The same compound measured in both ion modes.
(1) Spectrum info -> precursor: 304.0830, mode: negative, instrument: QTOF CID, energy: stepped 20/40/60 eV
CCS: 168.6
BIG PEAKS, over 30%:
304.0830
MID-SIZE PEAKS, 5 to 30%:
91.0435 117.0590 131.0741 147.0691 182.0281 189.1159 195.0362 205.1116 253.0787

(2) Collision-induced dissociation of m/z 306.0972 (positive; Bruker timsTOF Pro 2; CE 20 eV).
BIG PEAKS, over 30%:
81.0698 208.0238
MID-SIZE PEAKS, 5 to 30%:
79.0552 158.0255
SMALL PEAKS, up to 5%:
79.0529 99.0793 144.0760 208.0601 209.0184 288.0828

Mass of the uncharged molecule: 305.0903 from 304.0830 as [M-H]-, 305.0899 from 306.0972 as [M+H]+.
{"formula": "C13H17F2NO3S", "fragments": "from the [M-H]- precursor, 253.0787 C12H15NO3S-, 195.0362 C9H9NO2S-, 189.1159 C12H15NO-, 182.0281 C8H8NO2S-, 131.0741 C9H9N-", "smiles": "O=S(=O)(c1ccc(NC2CCC(O)CC2)cc1)C(F)F", "name": "4-[(4-difluoromethanesulfonylphenyl)amino]cyclohexan-1-ol"}
